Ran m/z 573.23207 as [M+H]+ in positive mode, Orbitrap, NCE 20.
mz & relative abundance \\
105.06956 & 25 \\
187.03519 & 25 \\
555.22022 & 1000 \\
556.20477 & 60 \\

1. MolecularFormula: C32H30F2N4O4
2. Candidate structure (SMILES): Cc1c(-c2c(F)cc(C(N)=O)c3[nH]c4c(c23)CCC(C(C)(C)O)C4)cccc1-n1c(=O)c2cccc(F)c2n(C)c1=O
